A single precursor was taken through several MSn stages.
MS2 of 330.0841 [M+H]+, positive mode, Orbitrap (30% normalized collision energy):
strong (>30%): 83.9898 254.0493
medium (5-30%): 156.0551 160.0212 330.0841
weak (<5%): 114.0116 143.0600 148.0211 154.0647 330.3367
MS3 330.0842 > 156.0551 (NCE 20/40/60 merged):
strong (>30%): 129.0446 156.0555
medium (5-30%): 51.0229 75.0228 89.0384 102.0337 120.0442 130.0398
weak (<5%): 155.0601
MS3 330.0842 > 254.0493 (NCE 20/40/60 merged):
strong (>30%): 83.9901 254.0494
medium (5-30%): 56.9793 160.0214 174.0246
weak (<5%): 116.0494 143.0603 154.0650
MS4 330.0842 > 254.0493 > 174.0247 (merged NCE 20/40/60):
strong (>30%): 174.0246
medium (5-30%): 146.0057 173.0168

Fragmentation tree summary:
C15H16N5S2+ -(C3H8S)-> C12H8N5S+
Question: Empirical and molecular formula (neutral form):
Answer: C15H15N5S2
Question: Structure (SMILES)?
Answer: c1(-c2nn3c(CSCCC)nnc3s2)cc2ccccc2[nH]1
